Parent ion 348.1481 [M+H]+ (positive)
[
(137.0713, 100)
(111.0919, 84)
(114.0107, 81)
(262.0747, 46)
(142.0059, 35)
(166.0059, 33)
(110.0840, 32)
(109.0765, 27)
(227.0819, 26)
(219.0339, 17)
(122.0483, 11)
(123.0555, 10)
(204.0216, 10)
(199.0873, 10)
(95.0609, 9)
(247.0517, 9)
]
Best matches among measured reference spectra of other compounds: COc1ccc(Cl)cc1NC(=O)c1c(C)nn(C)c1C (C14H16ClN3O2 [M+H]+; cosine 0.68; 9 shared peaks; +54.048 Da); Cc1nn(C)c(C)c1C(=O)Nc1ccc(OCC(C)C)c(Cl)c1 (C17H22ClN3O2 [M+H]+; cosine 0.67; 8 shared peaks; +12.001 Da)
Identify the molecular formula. C18H22ClN3O2
Ion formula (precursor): C18H23ClN3O2+
Fragmentation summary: 262.0747 C13H13ClN3O+; 166.0059 C8H5ClNO+; 142.0059 C6H5ClNO+; 137.0713 C7H9N2O+; 114.0107 C5H5ClN+; 111.0919 C6H11N2+; 110.0840 C6H10N2+; 109.0765 C6H9N2+
Substructure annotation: amide, benzene ring, pyrazole, aryl chloride
SMILES: Cc1nn(C)c(C)c1C(=O)Nc1cc(Cl)ccc1OC1CCCC1
Give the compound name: N-[5-chloro-2-(cyclopentyloxy)phenyl]-1,3,5-trimethyl-1H-pyrazole-4-carboxamide
MS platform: Bruker timsTOF Pro 2
Collision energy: 60 eV
CCS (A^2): 189.2
